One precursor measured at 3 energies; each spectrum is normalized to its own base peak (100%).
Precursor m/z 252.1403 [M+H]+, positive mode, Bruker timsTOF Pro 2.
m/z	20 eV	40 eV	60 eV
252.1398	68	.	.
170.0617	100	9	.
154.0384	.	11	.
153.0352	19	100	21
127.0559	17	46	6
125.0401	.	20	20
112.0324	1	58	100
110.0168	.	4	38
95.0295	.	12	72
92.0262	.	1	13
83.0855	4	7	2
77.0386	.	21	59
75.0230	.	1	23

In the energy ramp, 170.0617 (C8H9FNO2+) starts as the base peak and 112.0324 (C6H5FO+) ends as it.
Question: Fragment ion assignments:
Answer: 170.0617 C8H9FNO2+, 153.0352 C8H6FO2+, 127.0559 C7H8FO+, 125.0401 C7H6FO+, 112.0324 C6H5FO+, 110.0168 C6H3FO+, 95.0295 C6H4F+, 92.0262 C6H4O+
Question: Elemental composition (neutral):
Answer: C14H18FNO2
Question: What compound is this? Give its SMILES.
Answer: C(=O)(NC1CCCCC1)c1ccc(OC)c(F)c1
